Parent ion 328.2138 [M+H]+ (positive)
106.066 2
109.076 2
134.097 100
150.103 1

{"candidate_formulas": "C18H25N5O (+1.9 ppm), C17H30ClN3O (-3.7 ppm), C13H25F4N5 (+5.9 ppm), C15H29N5OS (-8.4 ppm); 17 CHNOPSFCl formulas within 10 ppm", "formula": "C18H25N5O", "precursor_ion": "C18H26N5O+", "smiles": "n1cn(C)cc1C1CN(C(=O)C(C)(C)c2cc(C)ccn2)CC1N", "instrument": "Bruker timsTOF Pro 2", "collision_energy": "40 eV", "ccs": "179.3"}
